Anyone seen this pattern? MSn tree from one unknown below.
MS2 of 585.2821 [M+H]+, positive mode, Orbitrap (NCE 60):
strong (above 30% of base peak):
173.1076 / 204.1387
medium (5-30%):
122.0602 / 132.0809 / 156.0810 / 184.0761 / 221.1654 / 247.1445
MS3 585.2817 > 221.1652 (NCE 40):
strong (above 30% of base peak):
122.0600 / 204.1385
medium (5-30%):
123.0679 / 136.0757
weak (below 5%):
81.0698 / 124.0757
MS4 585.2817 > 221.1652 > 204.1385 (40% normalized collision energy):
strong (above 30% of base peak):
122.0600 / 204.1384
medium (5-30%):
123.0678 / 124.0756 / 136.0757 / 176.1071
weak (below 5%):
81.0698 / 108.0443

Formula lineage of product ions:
C32H37N6O5+ -(C19H16N4O4)-> C13H21N2O+ -(H3N)-> C13H18NO+
What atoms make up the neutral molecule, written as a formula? C32H36N6O5
Propose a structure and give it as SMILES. COc1ccc(C2(CNC(=O)C(C)(Cc3c[nH]c4ccccc34)NC(=O)Nc3ccc([N+](=O)[O-])cc3)CCCCC2)nc1
